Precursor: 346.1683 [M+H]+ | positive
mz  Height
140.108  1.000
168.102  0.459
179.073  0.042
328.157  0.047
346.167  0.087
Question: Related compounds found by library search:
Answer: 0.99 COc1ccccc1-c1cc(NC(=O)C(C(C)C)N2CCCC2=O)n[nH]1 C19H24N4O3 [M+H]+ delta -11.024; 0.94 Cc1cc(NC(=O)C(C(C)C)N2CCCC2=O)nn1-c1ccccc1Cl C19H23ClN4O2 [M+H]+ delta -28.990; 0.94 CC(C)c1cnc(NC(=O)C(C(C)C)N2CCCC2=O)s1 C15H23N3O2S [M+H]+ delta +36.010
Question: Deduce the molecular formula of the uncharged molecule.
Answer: C17H20FN5O2
Question: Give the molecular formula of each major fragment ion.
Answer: 328.157 C17H19FN5O+, 179.073 C8H8FN4+, 168.102 C9H14NO2+, 140.108 C8H14NO+
Question: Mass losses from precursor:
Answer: H2O (water) to 328.157
Question: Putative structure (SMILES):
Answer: CC(C)C(C(=O)Nc1nc(-c2ccccc2F)n[nH]1)N1CCCC1=O
Question: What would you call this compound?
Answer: N-[3-(2-fluorophenyl)-1H-1,2,4-triazol-5-yl]-3-methyl-2-(2-oxopyrrolidin-1-yl)butanamide
Question: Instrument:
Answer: Bruker timsTOF Pro 2
Question: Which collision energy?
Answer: 20 eV
Question: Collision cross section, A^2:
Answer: 182.4
